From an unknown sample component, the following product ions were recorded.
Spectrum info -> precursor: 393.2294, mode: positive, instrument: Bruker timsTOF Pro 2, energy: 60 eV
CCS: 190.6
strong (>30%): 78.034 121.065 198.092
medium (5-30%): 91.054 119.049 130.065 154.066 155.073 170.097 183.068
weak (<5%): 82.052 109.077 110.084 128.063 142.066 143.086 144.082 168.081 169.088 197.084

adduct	[M+H]+
formula	C23H28N4O2
name	(2S,3S)-2-(1-ethyl-1H-imidazol-2-yl)-N-{[3-methyl-4-(pyridin-3-yloxy)phenyl]methyl}oxan-3-amine
smiles	CCn1ccnc1C1OCCCC1NCc1ccc(Oc2cccnc2)c(C)c1
